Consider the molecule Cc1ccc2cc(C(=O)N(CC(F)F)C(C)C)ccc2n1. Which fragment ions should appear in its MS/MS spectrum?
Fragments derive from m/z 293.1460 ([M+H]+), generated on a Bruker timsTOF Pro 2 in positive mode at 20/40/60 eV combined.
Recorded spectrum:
142.0663 (4), 143.0742 (50), 169.0772 (3), 183.0930 (3), 211.0872 (6, C13H11N2O+), 231.0932 (14, C13H12FN2O+), 251.1001 (52, C13H13F2N2O+), 293.1477 (100, C16H19F2N2O+)
CCS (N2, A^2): 170.4
